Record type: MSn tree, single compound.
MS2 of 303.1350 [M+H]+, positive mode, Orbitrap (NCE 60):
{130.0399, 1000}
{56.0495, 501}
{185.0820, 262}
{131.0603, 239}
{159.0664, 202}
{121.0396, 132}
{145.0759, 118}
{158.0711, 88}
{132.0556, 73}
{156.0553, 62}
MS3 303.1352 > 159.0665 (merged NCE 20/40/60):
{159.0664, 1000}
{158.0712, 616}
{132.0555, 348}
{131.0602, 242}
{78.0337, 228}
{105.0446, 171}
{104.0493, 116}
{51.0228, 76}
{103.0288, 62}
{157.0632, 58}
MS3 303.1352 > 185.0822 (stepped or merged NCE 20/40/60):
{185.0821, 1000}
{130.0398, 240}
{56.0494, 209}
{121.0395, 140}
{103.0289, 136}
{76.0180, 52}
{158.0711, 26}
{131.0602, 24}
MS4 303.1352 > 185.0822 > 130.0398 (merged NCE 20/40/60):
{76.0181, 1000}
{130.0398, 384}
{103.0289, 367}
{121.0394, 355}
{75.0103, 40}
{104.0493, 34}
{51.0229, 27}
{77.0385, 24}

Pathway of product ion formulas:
C17H15N6+ -(C9H8N2)-> C8H7N4+
C17H15N6+ -(C7H6N2)-> C10H9N4+ -(C3H5N)-> C7H4N3+
Formula: C17H14N6
Smiles: c1ccc2c(c1)ncn2C1CN(c2ncnc3cnccc23)C1
